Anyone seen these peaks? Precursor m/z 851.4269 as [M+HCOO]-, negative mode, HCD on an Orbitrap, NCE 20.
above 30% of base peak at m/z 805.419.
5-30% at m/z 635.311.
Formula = C42H56F2N8O6
Precursor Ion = C43H57F2N8O8-
Fragments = 805.419 C42H55F2N8O6-
Class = Carboxylic acids and derivatives / Amino acids, peptides, and analogues
Smiles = CCC(NC(=O)C(C)NC)C(=O)N1CC(O)CC1Cc1c(-c2[nH]c3cc(F)ccc3c2CC2CC(O)CN2C(=O)C(CC)NC(=O)C(C)NC)[nH]c2cc(F)ccc12
Name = Birinapant
